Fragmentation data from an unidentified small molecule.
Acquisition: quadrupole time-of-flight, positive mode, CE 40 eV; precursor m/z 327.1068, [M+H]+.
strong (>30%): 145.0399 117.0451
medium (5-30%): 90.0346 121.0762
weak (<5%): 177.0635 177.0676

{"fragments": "145.0399 C8H5N2O+; 117.0451 C7H5N2+", "formula": "C14H13F3N4O2", "smiles": "NC(=O)C1CN(C(=O)c2ccc3[nH]cnc3c2)CC1C(F)(F)F"}
